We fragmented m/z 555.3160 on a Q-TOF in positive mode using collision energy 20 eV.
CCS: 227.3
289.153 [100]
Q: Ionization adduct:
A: [2M+Na]+
Q: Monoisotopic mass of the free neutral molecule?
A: 266.1630
Q: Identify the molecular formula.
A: C14H22N2O3
Q: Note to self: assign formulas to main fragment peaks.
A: 289.153 C14H22N2NaO3+
